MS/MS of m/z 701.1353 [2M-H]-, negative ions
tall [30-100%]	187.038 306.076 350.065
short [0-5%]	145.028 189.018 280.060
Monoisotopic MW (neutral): 351.0718
From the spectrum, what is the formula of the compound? C17H12F3NO4
Which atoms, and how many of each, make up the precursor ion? C34H23F6N2O8-
Double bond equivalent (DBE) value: 11
Canonical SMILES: O=C(O)C1CN(C(=O)c2cccc(C(F)(F)F)c2)c2ccccc2O1
MS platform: Bruker timsTOF Pro 2
Which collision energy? stepped 20/40/60 eV
Collision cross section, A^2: 242.3
